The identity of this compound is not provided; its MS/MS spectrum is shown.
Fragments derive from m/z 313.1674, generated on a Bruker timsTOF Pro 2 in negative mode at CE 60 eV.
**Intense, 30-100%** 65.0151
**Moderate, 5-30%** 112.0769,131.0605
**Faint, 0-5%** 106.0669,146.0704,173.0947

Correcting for [M-H]-, the parent compound comes out at 313.1674 + 1.0073 = 314.1747 Da.
Of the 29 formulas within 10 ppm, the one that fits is C17H22N4O2 (+1.3 ppm, RDBE 9).
Fragment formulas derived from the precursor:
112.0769 C6H10NO-, loss of C11H11N3O
65.0151 C3HN2-, loss of C14H20N2O2
Pieces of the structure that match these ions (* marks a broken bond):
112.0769 *CCC(=O)NCCC
65.0151 *c1ccnn1*
Everything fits c1ccc(-n2nccc2NC(=O)CCC(=O)NCCC)c(C)c1, a C17H22N4O2 molecule.
